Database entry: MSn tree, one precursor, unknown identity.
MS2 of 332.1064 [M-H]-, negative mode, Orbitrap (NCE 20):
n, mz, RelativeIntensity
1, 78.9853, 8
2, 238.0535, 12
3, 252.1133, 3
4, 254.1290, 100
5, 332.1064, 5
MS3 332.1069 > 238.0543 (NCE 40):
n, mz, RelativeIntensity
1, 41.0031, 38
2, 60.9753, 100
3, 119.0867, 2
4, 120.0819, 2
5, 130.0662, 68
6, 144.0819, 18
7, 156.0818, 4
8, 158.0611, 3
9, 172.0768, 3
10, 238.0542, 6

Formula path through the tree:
C16H18N3O3S- -(C5H6N2)-> C11H12NO3S-
{"formula": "C16H19N3O3S", "smiles": "Cc1ccc(C)c(N(CC(=O)Nc2cccnc2)S(C)(=O)=O)c1"}
